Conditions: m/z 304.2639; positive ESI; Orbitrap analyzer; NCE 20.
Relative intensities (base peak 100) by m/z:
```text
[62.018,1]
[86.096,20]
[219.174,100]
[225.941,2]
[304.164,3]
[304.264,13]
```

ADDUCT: [M+H]+
FORMULA: C20H33NO
FRAGMENTS: 219.174 C15H23O+; 86.096 C5H12N+
NEUTRAL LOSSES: C5H11N (piperidine) to 219.174
SMILES: CC(C)(C)c1cc(CN2CCCCC2)cc(C(C)(C)C)c1O
